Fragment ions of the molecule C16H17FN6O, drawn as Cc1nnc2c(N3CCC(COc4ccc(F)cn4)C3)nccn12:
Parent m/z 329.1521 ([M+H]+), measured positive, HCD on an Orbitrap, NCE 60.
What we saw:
tall [over 30%]: m/z 94.0396	121.0504 [C5H5N4+]	135.0661 [C6H7N4+]	162.0770 [C7H8N5+]	188.0927 [C9H10N5+]
medium [5 to 30%]: m/z 147.0661 [C7H7N4+]	175.0976 [C9H11N4+]	216.1243 [C11H14N5+]
